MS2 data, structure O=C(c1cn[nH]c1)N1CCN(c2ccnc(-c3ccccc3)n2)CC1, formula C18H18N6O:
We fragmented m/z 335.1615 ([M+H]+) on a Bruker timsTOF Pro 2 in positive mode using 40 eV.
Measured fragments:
above 30% of base peak	95.0244 [C4H3N2O+]	164.0822 [C8H10N3O+]	198.1030 [C12H12N3+]	241.1452 [C14H17N4+]
5-30%	171.0905	172.0878 [C10H10N3+]	176.1187	335.1621 [C18H19N6O+]
below 5%	70.0657 [C4H8N+]	155.0609 [C10H7N2+]	157.0763 [C10H9N2+]	184.0874 [C11H10N3+]
